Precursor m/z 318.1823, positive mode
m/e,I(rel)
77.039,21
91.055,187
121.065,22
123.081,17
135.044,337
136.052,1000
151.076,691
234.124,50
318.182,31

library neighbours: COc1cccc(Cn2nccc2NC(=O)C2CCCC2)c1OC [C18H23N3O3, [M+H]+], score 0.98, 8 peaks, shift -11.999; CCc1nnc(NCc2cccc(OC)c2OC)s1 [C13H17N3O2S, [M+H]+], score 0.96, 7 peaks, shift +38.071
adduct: [M+H]+
formula: C17H23N3O3
precursor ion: C17H24N3O3+
diagnostic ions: 91.055 = benzyl/tropylium; 77.039 = phenyl
smiles: COc1cccc(Cn2nccc2NC(=O)CC(C)C)c1OC
instrument: Bruker timsTOF Pro 2
collision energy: 20/40/60 eV combined
ccs: 178.0
